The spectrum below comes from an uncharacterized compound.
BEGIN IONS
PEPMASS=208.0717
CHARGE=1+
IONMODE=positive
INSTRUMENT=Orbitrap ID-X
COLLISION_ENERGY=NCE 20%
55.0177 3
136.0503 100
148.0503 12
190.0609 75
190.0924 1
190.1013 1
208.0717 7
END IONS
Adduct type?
[M+H]+
Formula:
C9H9N3O3
Canonical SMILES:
C(CC(=O)O)n1nc2ccccn2c1=O
